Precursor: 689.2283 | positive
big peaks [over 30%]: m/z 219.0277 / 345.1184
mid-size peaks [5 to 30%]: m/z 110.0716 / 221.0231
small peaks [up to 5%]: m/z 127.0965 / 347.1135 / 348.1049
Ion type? [2M+H]+. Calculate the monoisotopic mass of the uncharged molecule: 344.1107. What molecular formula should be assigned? C17H17FN4OS. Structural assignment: Cc1sc(C(=O)NCc2nnc(C)n2C)cc1-c1ccc(F)cc1. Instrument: Bruker timsTOF Pro 2. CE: 60 eV. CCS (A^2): 244.8.
